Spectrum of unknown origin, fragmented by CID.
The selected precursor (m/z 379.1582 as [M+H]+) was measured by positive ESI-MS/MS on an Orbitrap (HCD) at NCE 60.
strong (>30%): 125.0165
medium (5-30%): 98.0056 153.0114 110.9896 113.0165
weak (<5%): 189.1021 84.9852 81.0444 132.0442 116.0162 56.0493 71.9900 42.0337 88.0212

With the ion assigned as [M+H]+, the free molecule has mass 379.1582 - 1.0073 = 378.1509.
Taking C21H22N4OS from the 51 candidates at 5 ppm (-1.3 ppm error, RDBE 13).
Fragment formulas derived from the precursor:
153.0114 C6H5N2OS+, loss of C15H18N2
125.0165 C5H5N2S+, loss of C16H18N2O
113.0165 C4H5N2S+, loss of C17H18N2O
Conclusion: N-(10-cyano-1,2,3,4,5,6,7,8-octahydrophenanthren-9-yl)-2-(pyrimidin-2-ylsulfanyl)acetamide, C21H22N4OS, N#Cc1c2c(c3c(c1NC(=O)CSc1ncccn1)CCCC3)CCCC2.
